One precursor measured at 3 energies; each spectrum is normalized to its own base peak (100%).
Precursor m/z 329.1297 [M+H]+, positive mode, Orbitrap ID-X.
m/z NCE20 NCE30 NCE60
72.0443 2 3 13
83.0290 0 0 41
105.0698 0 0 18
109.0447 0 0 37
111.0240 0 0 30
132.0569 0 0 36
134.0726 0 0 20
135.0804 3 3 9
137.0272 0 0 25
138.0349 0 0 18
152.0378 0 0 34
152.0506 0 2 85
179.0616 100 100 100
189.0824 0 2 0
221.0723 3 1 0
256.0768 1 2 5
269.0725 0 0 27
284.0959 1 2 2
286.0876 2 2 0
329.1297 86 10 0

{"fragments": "269.0725 C15H10FN2O2+; 179.0616 C9H8FN2O+; 152.0378 C7H5FN2O+; 138.0349 C7H5FNO+; 137.0272 C7H4FNO+; 134.0726 C9H10O+; 132.0569 C9H8O+; 109.0447 C7H6F+", "formula": "C18H17FN2O3", "smiles": "COc1ccc(C2CN(c3nc4ccc(F)cc4o3)CCO2)cc1"}
